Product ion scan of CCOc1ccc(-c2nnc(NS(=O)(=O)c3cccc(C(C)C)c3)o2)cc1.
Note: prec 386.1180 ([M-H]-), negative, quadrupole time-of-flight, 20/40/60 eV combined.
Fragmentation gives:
[119.0862,4]
[183.0489,38]
[203.0705,6]
[207.0244,7]
[208.0311,5]
[223.0552,47]
[386.1187,100]
Ion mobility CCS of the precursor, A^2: 201.6
